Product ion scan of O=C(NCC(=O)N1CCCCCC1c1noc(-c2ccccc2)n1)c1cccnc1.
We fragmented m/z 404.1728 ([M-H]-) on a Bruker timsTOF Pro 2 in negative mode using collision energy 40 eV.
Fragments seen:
strong (>30%): 145.0406 [C8H5N2O-] 194.0926 [C9H12N3O2-]
medium (5-30%): 120.0456 [C7H6NO-] 135.0542 161.0351 [C8H5N2O2-] 273.1363 [C14H17N4O2-]
weak (<5%): 78.0339 [C5H4N-] 117.0472 [C7H5N2-] 135.0907 160.0501 [C8H6N3O-] 166.0986 [C8H12N3O-] 242.1318 [C14H16N3O-]
Ion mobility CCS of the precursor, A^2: 202.6
